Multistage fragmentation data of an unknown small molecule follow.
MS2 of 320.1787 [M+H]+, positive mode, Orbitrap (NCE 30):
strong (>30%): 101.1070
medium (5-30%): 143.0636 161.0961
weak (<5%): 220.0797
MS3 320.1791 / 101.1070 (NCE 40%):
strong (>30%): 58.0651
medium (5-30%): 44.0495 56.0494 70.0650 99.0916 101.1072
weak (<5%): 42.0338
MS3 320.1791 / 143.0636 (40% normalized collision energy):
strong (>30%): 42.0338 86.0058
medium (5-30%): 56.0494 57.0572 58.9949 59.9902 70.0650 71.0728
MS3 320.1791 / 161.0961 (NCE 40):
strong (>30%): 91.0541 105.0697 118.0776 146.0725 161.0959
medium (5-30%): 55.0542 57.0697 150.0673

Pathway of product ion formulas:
C17H26N3OS+, minus C12H13NOS gives C5H13N2+
C17H26N3OS+, minus C11H15NO gives C6H11N2S+
C17H26N3OS+, minus C6H13N3S gives C11H13O+
Which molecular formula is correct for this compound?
C17H25N3OS
Any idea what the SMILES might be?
CN1CCN(C(=S)NC(=O)c2ccc(C(C)(C)C)cc2)CC1
